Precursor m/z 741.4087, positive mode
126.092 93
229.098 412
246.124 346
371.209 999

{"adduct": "[2M+H]+", "formula": "C20H26N4O3", "smiles": "CCCOc1cn(-c2ccccc2)nc1C(=O)NC1CC(=O)N(C(C)C)C1", "instrument": "Bruker timsTOF Pro 2", "collision_energy": "40 eV", "ccs": "268.2"}
